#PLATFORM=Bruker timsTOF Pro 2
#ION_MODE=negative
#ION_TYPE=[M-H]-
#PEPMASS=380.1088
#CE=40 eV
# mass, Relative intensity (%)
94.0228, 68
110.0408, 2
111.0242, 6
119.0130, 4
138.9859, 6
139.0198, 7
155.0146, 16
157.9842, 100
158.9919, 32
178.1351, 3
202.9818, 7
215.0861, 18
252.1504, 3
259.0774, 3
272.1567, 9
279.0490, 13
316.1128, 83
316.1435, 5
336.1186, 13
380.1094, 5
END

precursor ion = C17H19FN3O4S-
fragments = 336.1186 C16H19FN3O2S-; 316.1128 C16H18N3O2S-; 202.9818 C7H4FO4S-; 158.9919 C6H4FO2S-; 94.0228 C6H3F-
neutral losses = CO2 (carbon dioxide) to 336.1186
formula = C17H20FN3O4S
smiles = CC(C)Cn1ncc(NS(=O)(=O)c2ccc(C(=O)O)c(F)c2)c1C1CC1
